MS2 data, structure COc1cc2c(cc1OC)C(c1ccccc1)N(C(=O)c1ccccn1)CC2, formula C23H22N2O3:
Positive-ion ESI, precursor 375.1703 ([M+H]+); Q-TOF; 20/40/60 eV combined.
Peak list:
strong (>30%): 375.171 [C23H23N2O3+] 253.123 [C17H17O2+] 241.123 [C16H17O2+] 222.105 [C16H14O+] 78.034 [C5H4N+]
medium (5-30%): 209.096 [C15H13O+] 207.081 [C15H11O+] 179.086 [C14H11+] 178.079 [C14H10+] 115.055 [C9H7+] 105.070 [C8H9+] 91.054 [C7H7+]
